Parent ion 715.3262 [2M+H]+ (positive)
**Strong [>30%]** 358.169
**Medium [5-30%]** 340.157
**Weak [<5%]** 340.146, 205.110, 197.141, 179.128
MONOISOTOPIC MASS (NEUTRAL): 357.1601. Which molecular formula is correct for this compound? C18H20FN5O2. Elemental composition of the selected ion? C36H41F2N10O4+. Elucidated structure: Cn1cnnc1C1CC(O)C(CNC(=O)c2cc3cc(F)ccc3[nH]2)C1. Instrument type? Bruker timsTOF Pro 2. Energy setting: 40 eV. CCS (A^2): 252.6.
